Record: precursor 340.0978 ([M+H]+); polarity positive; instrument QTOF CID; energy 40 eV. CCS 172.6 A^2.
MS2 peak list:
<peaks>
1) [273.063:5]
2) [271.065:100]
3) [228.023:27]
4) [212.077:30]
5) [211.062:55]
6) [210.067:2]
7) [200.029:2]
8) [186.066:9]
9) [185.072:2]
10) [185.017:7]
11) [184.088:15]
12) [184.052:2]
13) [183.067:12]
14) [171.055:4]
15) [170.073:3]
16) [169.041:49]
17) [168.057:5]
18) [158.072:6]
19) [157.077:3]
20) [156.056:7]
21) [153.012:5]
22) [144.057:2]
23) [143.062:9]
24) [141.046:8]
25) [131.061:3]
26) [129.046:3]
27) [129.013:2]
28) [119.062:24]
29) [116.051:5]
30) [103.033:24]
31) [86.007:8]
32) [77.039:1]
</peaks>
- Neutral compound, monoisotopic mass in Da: 339.0902
- Elemental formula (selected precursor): C15H14N7OS+
- What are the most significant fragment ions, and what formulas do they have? 271.065 C13H11N4OS+; 228.023 C11H6N3OS+; 211.062 C11H7N4O+
- Interpret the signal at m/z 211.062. C11H7N4O+
- Seeing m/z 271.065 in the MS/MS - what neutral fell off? C2H3N3
- Neutral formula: C15H13N7OS
- Rings/DBs: 13
- Groups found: thioether; benzene ring; pyrazole; pyrimidine
- Structural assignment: O=c1[nH]c(SCCn2cncn2)nc2c1cnn2-c1ccccc1
